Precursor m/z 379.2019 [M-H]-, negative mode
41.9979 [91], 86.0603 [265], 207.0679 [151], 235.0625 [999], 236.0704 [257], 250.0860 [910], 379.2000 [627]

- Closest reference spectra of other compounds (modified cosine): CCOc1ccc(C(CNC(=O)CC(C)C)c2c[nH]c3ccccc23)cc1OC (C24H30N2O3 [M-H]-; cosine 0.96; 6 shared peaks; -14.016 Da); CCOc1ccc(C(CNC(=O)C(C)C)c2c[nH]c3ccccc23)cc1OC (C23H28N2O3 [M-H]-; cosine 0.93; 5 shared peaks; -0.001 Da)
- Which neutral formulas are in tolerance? C23H28N2O3 (-2.1 ppm), C13H29ClF4N6 (+3.5 ppm), C17H34Cl2N4O (-4.7 ppm); 27 CHNOPSFCl formulas within 5 ppm
- Formula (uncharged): C23H28N2O3
- Resolved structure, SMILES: O(C)c1cc(C(CNC(=O)CCC)c2c[nH]c3ccccc23)ccc1OCC
- Instrument: Orbitrap ID-X
- Collision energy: merged NCE 20/45/60
